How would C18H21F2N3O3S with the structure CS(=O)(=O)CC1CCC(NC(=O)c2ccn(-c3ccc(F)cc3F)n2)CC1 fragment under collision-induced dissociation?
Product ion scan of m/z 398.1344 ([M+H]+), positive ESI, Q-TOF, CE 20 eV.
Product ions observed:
95.086 310 C7H11+
175.079 55 C8H15O2S+
207.037 586 C10H5F2N2O+
224.064 999 C10H8F2N3O+
398.135 950 C18H22F2N3O3S+
CCS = 201.9
